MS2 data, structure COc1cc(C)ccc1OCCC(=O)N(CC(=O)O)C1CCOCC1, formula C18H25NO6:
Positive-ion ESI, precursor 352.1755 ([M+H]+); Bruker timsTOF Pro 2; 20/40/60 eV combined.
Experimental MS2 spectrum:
160.098=1000
193.087=994
136.053=749
214.108=360
352.176=283
151.076=239
268.119=143
135.045=124
130.051=113
88.040=102
334.165=71
114.092=66
CCS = 185.6
